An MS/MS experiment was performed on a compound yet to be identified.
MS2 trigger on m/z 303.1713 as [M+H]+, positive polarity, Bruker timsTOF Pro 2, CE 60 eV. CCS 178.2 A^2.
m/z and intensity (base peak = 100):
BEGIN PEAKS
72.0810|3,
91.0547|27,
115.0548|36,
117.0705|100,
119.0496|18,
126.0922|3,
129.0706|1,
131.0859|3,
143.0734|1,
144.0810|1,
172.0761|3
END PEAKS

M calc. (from [M+H]+): 303.1713 - 1.0073 = 302.1640 Da
Of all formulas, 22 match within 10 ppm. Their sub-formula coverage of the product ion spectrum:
C17H22N2O3 +3.2 ppm, 100%
C15H19FN6 -5.0 ppm, 89%
C11H23N6O2P +6.7 ppm, 81%
With C17H22N2O3, the peak at m/z 126.0922 becomes C7H12NO+; with C15H19FN6 it stays unassigned.
On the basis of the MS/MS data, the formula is C17H22N2O3 (+3.2 ppm; 8 rings and double bonds).
Explained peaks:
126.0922 C7H12NO+, loss of C10H11NO2
91.0547 C7H7+, loss of C10H16N2O3
72.0810 C4H10N+, loss of C13H13NO3
Structural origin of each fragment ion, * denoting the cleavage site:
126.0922 *CCC(=O)N(C)C(C)C*
91.0547 *c1ccc(C)cc1
72.0810 *CC(C)N(*)C
Best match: N-(1-hydroxypropan-2-yl)-N-methyl-3-[5-(4-methylphenyl)-1,3-oxazol-2-yl]propanamide (C17H22N2O3), SMILES Cc1ccc(-c2cnc(CCC(=O)N(C)C(C)CO)o2)cc1
Note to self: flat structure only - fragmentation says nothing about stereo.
